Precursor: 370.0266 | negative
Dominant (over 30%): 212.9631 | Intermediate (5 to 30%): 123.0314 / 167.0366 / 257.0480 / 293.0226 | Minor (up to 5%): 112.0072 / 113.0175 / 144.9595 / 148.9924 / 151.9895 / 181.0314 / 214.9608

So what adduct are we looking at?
[M-H]-
What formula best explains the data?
C17H11Cl2N5O
Give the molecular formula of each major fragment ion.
293.0226 C15H6ClN4O-; 167.0366 C9H3N4-; 123.0314 C4H3N4O-
Connectivity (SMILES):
Cc1nc(NC(=O)c2ccc(Cl)cc2Cl)n(-c2ccc(C#N)cc2)n1
Proper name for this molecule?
2,4-dichloro-N-[1-(4-cyanophenyl)-3-methyl-1H-1,2,4-triazol-5-yl]benzamide
Which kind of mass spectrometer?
Bruker timsTOF Pro 2
Energy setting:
60 eV
Collision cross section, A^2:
184.8
